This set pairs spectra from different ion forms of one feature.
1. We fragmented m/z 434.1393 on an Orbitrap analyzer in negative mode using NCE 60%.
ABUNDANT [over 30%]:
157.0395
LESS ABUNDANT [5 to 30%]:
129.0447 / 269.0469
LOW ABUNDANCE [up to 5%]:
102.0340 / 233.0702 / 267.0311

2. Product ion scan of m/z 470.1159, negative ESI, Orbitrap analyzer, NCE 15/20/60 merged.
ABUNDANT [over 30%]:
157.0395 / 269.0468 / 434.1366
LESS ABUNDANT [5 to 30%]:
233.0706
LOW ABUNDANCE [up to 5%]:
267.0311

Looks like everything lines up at 435.1466 from 434.1393 as [M-H]-; 435.1465 from 470.1159 as [M+Cl]- neutral.
What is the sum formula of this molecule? C23H22ClN5O2. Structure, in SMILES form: Cc1nn(C)c(C)c1CNC(=O)c1[nH]c2ccccc2c1NC(=O)c1ccc(Cl)cc1.
